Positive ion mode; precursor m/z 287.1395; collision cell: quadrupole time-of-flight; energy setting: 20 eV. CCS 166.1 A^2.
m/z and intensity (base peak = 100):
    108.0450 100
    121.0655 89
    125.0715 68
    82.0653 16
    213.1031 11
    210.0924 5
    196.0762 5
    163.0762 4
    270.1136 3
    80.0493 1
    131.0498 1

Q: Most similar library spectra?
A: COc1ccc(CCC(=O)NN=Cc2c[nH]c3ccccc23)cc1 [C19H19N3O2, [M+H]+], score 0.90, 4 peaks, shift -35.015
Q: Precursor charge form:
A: [M+H]+
Q: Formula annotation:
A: C16H18N2O3
Q: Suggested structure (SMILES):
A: C(C(=O)OC)C(NC(=O)c1cccn1C)c1ccccc1
